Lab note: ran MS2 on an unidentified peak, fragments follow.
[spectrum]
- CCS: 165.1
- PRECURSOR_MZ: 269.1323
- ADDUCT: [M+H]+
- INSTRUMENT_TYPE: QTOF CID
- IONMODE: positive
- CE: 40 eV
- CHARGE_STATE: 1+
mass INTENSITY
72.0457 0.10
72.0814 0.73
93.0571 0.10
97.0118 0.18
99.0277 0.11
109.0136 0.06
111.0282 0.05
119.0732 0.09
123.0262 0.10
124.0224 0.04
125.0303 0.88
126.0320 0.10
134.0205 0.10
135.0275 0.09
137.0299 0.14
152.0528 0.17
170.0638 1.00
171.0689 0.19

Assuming [M+H]+, what neutral mass results? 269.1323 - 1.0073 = 268.1250 Da.
We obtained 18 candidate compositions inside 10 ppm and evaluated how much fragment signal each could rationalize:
C13H20N2O2S +1.8 ppm, 92%
C10H21FN2O3S -2.5 ppm, 27%
C8H15F3N6O -3.4 ppm, 28%
C10H18F2N2O4 +5.8 ppm, 77%
C10H19ClF2N4 -6.0 ppm, 31%
Checked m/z 97.0118 again - fits C5H5S+ under C13H20N2O2S, nothing fits under C10H18F2N2O4.
Record: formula C13H20N2O2S; mass accuracy +1.8 ppm; RDBE 5; chosen by fragment support.
Taking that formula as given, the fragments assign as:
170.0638 C8H12NOS+, loss of C5H9NO
152.0528 C8H10NS+, loss of C5H11NO2
125.0303 C6H7NS+, loss of C7H14NO2
97.0118 C5H5S+, loss of C8H16N2O2
72.0814 C4H10N+, loss of C9H11NO2S; valine immonium
Bond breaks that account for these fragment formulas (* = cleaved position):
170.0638 *N1CCOC(c2cccs2)C1
97.0118 *C(*)c1cccs1
72.0814 *C(N)C(C)C
Output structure s1cccc1C1CN(C(=O)C(N)C(C)C)CCO1, formula C13H20N2O2S.
No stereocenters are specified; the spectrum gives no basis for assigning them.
